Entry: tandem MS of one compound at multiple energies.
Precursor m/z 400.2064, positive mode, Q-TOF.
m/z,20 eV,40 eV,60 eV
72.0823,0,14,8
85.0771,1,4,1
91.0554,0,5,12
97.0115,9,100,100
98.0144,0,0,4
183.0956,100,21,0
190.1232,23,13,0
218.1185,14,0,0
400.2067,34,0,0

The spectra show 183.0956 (C9H15N2S+) as the strongest signal at low energy, with 97.0115 (C5H5S+) taking its place at high energy.
Adduct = [M+H]+
Fragments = 218.1185 C13H16NO2+; 190.1232 C12H16NO+; 183.0956 C9H15N2S+; 97.0115 C5H5S+; 91.0554 C7H7+; 72.0823 C4H10N+
Formula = C22H29N3O2S
Smiles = CC(C)C(NC(=O)Cc1ccccc1)C(=O)N1CCN(Cc2cccs2)CC1
Name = N-(3-methyl-1-oxo-1-{4-[(thiophen-2-yl)methyl]piperazin-1-yl}butan-2-yl)-2-phenylacetamide
